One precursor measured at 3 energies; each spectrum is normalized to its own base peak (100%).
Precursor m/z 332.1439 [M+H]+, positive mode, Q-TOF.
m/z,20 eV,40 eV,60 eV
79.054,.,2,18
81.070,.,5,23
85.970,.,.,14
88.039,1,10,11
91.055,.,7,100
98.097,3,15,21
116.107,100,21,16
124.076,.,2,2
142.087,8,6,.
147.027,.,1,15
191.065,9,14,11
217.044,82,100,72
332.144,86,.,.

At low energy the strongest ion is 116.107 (C6H14NO+), but at high energy 91.055 (C7H7+) outgrows it.
1. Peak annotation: 217.044 C11H9N2OS+; 191.065 C10H11N2S+; 116.107 C6H14NO+; 98.097 C6H12N+; 91.055 C7H7+; 81.070 C6H9+; 79.054 C6H7+
2. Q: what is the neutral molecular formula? C17H21N3O2S
3. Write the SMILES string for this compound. O=C(Nc1ncc(Cc2ccccc2)s1)N1CCCC(CO)C1
